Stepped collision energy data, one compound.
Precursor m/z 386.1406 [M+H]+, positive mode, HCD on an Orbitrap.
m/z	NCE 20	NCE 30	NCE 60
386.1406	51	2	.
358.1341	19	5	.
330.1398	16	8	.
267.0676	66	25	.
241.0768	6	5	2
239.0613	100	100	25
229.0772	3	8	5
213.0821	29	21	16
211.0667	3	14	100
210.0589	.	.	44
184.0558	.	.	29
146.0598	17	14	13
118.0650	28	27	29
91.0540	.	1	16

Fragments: 267.0676 C14H8FN4O+; 146.0598 C9H8NO+; 118.0650 C8H8N+; 91.0540 C7H7+
Formula: C22H16FN5O
Smiles: N1(C(=O)c2nnn(-c3ccccc3F)c2-c2ccccn2)CCc2ccccc21
